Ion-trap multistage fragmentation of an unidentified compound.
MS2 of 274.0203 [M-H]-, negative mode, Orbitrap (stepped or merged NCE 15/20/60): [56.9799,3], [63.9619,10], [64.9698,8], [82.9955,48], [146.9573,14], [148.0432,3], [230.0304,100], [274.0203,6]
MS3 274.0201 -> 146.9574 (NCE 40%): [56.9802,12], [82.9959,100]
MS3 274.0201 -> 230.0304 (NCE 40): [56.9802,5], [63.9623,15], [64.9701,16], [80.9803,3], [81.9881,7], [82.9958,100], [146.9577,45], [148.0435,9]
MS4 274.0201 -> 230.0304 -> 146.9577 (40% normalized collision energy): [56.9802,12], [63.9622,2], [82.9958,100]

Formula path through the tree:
C10H12NO4S2- -(C6H9NO2)-> C4H3O2S2-
C10H12NO4S2- -(CO2)-> C9H12NO2S2- -(C5H9N)-> C4H3O2S2-
1. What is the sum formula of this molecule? C10H13NO4S2
2. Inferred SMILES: C1CCCCN1S(=O)(=O)c1csc(C(=O)O)c1
3. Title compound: 4-(piperidine-1-sulfonyl)thiophene-2-carboxylic acid
